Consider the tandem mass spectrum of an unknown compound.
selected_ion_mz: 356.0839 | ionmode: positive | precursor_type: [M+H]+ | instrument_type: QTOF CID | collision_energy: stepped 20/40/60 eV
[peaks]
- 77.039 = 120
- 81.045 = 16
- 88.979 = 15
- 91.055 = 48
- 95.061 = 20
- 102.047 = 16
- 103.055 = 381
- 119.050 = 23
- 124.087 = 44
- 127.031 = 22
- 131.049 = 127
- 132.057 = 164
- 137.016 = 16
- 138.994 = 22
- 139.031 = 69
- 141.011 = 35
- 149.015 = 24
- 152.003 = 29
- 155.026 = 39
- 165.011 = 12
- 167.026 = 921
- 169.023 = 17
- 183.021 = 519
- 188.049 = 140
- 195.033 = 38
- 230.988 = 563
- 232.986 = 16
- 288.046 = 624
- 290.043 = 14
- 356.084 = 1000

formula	C15H18ClN3O3S
groups	sulfonamide; benzene ring; pyrazole; aryl chloride
smiles	CC1Cc2cc(S(=O)(=O)N(C)CCn3cccn3)cc(Cl)c2O1
